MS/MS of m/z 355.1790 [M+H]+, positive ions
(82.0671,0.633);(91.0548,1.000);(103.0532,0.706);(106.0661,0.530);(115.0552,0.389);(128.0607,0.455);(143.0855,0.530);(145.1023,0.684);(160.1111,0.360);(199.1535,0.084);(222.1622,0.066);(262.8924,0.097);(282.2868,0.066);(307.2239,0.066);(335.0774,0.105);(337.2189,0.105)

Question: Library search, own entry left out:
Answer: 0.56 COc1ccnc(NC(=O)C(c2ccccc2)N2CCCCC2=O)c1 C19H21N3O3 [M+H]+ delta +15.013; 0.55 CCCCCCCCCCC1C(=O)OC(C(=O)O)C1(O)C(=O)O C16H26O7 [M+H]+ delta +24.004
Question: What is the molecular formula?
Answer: C19H22N4O3
Question: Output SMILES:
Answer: NC(=O)c1cc(NC(=O)C(c2ccccc2)N2CCCCC2=O)cn1C
Question: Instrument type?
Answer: Bruker timsTOF Pro 2
Question: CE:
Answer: 60 eV
Question: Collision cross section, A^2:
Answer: 266.2
